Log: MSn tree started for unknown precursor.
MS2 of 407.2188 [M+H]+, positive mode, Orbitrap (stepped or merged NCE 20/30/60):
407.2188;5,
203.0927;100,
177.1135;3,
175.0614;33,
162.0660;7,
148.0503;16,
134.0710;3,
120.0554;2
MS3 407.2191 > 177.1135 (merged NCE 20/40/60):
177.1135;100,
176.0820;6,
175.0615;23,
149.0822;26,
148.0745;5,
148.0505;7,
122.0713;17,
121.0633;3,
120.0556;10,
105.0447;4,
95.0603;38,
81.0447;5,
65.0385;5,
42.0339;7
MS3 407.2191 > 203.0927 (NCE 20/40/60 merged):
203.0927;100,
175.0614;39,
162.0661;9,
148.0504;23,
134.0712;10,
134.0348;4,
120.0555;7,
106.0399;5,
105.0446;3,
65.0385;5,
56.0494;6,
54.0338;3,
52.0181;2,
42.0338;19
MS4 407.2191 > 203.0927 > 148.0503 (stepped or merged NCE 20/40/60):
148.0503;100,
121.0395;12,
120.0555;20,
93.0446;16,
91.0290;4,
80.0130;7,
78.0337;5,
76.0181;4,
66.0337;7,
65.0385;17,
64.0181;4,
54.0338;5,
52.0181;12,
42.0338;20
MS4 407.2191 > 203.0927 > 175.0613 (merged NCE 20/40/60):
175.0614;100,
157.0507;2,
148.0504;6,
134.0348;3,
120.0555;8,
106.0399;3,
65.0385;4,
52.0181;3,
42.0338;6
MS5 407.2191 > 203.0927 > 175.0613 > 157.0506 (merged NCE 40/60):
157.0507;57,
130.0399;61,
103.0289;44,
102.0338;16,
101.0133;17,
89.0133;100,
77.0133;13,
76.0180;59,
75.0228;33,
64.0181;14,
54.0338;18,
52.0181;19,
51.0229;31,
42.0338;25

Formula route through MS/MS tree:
C22H27N6O2+ -(C13H14N2O2)-> C9H13N4+
C22H27N6O2+ -(C12H16N2O)-> C10H11N4O+ -(C3H5N)-> C7H6N3O+
C22H27N6O2+ -(C12H16N2O)-> C10H11N4O+ -(C2H4)-> C8H7N4O+ -(H2O)-> C8H5N4+
Q: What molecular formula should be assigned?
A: C22H26N6O2
Q: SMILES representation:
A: CCn1cc(-c2nn(C)cc2C(=O)NC2CCCN(c3ccc(C)cc3)C2=O)cn1
